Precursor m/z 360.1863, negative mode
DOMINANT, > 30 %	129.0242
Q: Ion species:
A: [M-H]-
Q: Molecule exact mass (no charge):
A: 361.1936
Q: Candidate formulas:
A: C18H27N5OS (-0.2 ppm), C17H29ClFN3O2 (+1.0 ppm), C21H23N5O (+9.2 ppm); 38 CHNOPSFCl formulas within 10 ppm
Q: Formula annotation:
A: C18H27N5OS
Q: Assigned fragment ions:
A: 129.0242 C3H5N4S-
Q: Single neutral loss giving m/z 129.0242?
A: C15H21NO
Q: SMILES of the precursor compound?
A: C(=O)(CCSc1nnnn1CC)Nc1c(C(C)C)cccc1C(C)C
Q: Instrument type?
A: Bruker timsTOF Pro 2
Q: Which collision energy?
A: 20/40/60 eV combined
Q: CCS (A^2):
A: 196.8
